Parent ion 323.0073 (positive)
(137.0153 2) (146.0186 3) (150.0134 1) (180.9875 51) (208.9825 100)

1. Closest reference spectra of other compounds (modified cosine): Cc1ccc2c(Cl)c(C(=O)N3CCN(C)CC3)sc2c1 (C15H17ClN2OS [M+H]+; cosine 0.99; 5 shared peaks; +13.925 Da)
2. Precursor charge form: [M+H]+
3. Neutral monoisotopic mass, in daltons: 322.0001
4. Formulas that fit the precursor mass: C14H11ClN2OS2 (-0.3 ppm), C9H8FN2O8P (-0.6 ppm), C13H13Cl2FO2S (+0.9 ppm), C11H6N4O6S (-2.4 ppm), C11H3FN4O7 (+4.5 ppm); 49 CHNOPSFCl formulas within 5 ppm
5. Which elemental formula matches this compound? C14H11ClN2OS2
6. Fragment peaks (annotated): 208.9825 C10H6ClOS+, 180.9875 C9H6ClS+
7. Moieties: amide; benzene ring; thiophene; thiazole; aryl chloride
8. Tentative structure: Cc1ccc2c(Cl)c(C(=O)Nc3nc(C)cs3)sc2c1
9. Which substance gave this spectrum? 3-chloro-6-methyl-N-(4-methyl-1,3-thiazol-2-yl)-1-benzothiophene-2-carboxamide
10. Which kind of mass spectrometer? Orbitrap ID-X
11. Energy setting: 60% (normalized)
